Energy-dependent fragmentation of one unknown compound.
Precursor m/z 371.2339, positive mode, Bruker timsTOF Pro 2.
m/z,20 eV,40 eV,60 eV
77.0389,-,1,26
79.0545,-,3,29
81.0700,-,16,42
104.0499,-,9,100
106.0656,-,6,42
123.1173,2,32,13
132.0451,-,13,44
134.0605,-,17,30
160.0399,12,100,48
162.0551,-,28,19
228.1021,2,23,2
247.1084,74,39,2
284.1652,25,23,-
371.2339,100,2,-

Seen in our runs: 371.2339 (C22H31N2O3+) tops the low-energy scan, 104.0499 (C7H6N+) tops the high-energy scan.
Identify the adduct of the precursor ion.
[M+H]+
For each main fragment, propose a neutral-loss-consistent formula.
284.1652 C18H22NO2+; 247.1084 C13H15N2O3+; 228.1021 C14H14NO2+; 162.0551 C9H8NO2+; 160.0399 C9H6NO2+; 134.0605 C8H8NO+; 132.0451 C8H6NO+; 123.1173 C9H15+
What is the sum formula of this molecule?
C22H30N2O3
Give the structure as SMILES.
CC(C)=CC1C(C(=O)Nc2cccc(C(=O)N3CCOCC3)c2C)C1(C)C
